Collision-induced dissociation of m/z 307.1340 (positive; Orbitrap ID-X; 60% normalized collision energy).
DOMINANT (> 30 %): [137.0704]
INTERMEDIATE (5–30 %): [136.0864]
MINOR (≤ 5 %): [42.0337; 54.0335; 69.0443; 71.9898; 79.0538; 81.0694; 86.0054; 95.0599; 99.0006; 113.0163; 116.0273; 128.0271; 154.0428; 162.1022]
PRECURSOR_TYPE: [M+H]+
Neutral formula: C13H18N6OS
Candidate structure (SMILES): Cc1nnc(N2CC(NC(=O)c3c(C)nn(C)c3C)C2)s1
